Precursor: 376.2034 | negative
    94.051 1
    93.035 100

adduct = [M-H]-
formula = C23H27N3O2
precursor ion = C23H26N3O2-
fragments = 93.035 C6H5O-
smiles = O=C(CCc1c[nH]c2ccccc12)N1CCN(CCOc2ccccc2)CC1
name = 3-(1H-indol-3-yl)-1-[4-(2-phenoxyethyl)piperazin-1-yl]propan-1-one
instrument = Bruker timsTOF Pro 2
collision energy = 60 eV
ccs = 189.4
